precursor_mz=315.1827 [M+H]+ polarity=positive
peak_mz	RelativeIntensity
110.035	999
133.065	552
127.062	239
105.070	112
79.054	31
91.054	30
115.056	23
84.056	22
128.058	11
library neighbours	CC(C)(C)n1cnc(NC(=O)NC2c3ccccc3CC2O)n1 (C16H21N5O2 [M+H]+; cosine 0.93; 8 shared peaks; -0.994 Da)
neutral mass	314.1743
formula	C17H22N4O2
diagnostic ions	91.054 = benzyl/tropylium
smiles	CC(C)(C)n1nccc1NC(=O)NC1c2ccccc2CC1O
instrument	Bruker timsTOF Pro 2
collision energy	40 eV
ccs	171.1
